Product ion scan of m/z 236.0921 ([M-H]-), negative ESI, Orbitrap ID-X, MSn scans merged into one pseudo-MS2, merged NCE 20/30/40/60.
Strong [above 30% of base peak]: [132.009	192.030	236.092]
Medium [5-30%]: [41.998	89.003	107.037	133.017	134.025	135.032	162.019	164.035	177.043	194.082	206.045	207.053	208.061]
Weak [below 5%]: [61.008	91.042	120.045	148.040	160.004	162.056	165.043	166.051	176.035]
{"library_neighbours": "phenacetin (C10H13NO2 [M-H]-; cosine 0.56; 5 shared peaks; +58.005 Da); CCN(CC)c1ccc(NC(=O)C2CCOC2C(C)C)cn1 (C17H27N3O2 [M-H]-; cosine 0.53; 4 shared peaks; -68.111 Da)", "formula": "C12H15NO4", "fragments": "208.061 C10H10NO4-, 206.045 C10H8NO4-, 194.082 C10H12NO3-, 192.030 C9H6NO4-, 162.019 C8H4NO3-, 135.032 C7H5NO2-, 134.025 C7H4NO2-, 41.998 CNO-", "class": "Benzene and substituted derivatives / Benzoic acids and derivatives", "groups": "ester, amide, methoxy, benzene ring", "smiles": "CCOc1cc(NC(C)=O)ccc1C(=O)OC", "name": "Ethopabate"}
